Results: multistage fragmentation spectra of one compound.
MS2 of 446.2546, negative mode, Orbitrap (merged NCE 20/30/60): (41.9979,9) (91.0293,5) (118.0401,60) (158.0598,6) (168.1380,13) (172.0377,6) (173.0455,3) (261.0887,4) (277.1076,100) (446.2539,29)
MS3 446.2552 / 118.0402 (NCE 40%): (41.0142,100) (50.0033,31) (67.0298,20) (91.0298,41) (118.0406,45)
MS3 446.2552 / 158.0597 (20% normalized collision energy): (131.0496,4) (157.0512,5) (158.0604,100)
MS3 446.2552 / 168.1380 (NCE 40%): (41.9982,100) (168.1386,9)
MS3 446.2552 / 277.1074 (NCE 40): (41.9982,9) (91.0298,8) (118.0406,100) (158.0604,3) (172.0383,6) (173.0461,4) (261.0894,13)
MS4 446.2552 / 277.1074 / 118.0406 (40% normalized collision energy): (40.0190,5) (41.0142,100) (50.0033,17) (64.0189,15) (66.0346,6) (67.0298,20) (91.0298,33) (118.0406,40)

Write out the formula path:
C26H32N5O2-, minus C20H28N2O2 gives C6H4N3-
C26H32N5O2-, minus C18H26NO2 gives C8H6N4-
C26H32N5O2-, minus C10H19NO gives C16H13N4O-, minus C10H9NO gives C6H4N3-
{"adduct": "[M-H]-", "formula": "C26H33N5O2", "smiles": "CC(C)C1CCC(C(=O)NC(Cc2ccccc2)C(=O)NCc2nnc3ccccn23)CC1"}
